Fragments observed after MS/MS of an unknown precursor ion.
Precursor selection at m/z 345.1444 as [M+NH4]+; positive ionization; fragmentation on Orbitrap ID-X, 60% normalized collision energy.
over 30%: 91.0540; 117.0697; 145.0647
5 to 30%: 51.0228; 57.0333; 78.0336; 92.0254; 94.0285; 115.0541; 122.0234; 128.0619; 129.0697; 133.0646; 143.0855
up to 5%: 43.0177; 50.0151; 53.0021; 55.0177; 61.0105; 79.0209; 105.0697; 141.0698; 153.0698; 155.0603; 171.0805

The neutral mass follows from [M+NH4]+ as 345.1444 - 18.0338 = 327.1106 Da.
Formula: C18H17NO5, -0.3 ppm, RDBE 11 (one of 26 candidates at 5 ppm).
MS2 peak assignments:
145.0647 C10H9O+, loss of C8H12N2O4
143.0855 C11H11+, loss of C7H10N2O5
133.0646 C9H9O+, loss of C9H12N2O4
129.0697 C10H9+, loss of C8H12N2O5
128.0619 C10H8+, loss of C8H13N2O5
117.0697 C9H9+, loss of C9H12N2O5
91.0540 C7H7+, loss of C11H14N2O5; benzyl/tropylium
78.0336 C5H4N+, loss of C13H17NO5
51.0228 C4H3+, loss of C14H18N2O5
Here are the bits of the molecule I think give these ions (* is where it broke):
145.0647 *CC(Cc1ccccc1)C(*)=O
133.0646 *C(=O)C(*)Cc1ccccc1
117.0697 *CC(*)Cc1ccccc1
91.0540 *Cc1ccccc1
Top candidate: 3BDO, C18H17NO5, SMILES O=C1OC(COc2ccccc2[N+](=O)[O-])CC1Cc1ccccc1
